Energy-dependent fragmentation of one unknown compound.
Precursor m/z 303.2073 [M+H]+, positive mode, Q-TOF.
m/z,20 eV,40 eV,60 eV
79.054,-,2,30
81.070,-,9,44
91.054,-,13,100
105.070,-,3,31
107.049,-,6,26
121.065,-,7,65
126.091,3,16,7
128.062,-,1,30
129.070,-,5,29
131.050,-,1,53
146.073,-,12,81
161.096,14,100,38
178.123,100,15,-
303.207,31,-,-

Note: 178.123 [C11H16NO+] is the top peak at low CE, replaced by 91.054 [C7H7+] once the energy is high.
Key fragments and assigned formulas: 178.123 C11H16NO+, 161.096 C11H13O+, 146.073 C10H10O+, 131.050 C9H7O+, 129.070 C10H9+, 128.062 C10H8+, 126.091 C7H12NO+, 121.065 C8H9O+. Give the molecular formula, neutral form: C18H26N2O2. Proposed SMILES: COc1ccccc1C1CCCN1C(=O)C1CCCC(N)C1.
